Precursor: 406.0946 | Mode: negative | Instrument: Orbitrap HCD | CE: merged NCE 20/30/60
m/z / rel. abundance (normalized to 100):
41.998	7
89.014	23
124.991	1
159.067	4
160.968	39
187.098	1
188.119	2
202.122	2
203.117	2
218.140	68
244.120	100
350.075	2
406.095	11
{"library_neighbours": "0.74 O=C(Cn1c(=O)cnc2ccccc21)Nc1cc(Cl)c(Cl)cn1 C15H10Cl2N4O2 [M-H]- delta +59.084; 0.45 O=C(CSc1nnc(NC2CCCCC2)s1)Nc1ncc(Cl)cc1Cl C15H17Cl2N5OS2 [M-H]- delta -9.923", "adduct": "[M-H]-", "neutral_mass": "407.1028", "candidate_formulas": "C14H25Cl2F2N3O2S (+1.5 ppm), C16H19F2NO9 (-2.2 ppm), C17H19Cl2N7O (-2.3 ppm), C15H17F4N5O2S (-5.0 ppm); 88 CHNOPSFCl formulas within 5 ppm", "formula": "C17H19Cl2N7O", "precursor_ion": "C17H18Cl2N7O-", "fragments": "244.120 C12H14N5O-, 218.140 C11H16N5-, 160.968 C5H3Cl2N2-, 159.067 C8H7N4-, 89.014 C5HN2-, 41.998 CNO-", "class": "Organoheterocyclic compounds > Pyrazolopyridines", "smiles": "Cc1nn(C)c2nc(NNC(=O)Nc3cc(Cl)nc(Cl)c3)cc(C(C)C)c12"}
